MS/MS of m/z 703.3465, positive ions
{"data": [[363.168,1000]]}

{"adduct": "[2M+Na]+", "formula": "C20H24N2O3", "instrument": "Bruker timsTOF Pro 2", "collision_energy": "60 eV", "ccs": "273.1"}
